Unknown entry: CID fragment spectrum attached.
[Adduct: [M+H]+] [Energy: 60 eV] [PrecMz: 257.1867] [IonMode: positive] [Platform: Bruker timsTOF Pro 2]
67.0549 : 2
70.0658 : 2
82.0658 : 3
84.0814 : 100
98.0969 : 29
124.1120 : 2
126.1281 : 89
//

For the [M+H]+ case the neutral comes to 257.1867 - 1.0073 = 256.1794 Da.
Taking C13H24N2O3 from the 3 candidates at 10 ppm (+2.9 ppm error, RDBE 3).
Peak-by-peak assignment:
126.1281 C8H16N+, loss of C5H9NO3
98.0969 C6H12N+, loss of C7H13NO3
84.0814 C5H10N+, loss of C8H15NO3; tetrahydropyridinium (piperidine type)
Best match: 3-[N-methyl-1-(1-propylpiperidin-2-yl)formamido]propanoic acid (C13H24N2O3), SMILES CCCN1CCCCC1C(=O)N(C)CCC(=O)O
